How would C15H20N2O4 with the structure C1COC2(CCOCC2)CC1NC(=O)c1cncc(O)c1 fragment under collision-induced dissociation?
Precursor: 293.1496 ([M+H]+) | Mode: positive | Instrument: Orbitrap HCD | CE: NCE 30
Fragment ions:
{"moz": [56.049,139.050,293.150,195.076,107.085,125.096,122.023,81.070], "rel_int": [100,71,70,61,40,38,35,32], "label": ["C3H6N+","C6H7N2O2+","C15H21N2O4+","C9H11N2O3+","C8H11+","C8H13O+","C6H4NO2+","C6H9+"]}
